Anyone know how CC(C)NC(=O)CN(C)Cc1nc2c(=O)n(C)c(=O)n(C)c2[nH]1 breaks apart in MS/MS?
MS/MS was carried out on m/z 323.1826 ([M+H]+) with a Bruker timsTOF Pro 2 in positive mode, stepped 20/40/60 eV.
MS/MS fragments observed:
81.045; 6%
108.056; 7%
131.119; 100%
136.051; 18%
148.075; 3%
193.072; 41%
Collision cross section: 180.1
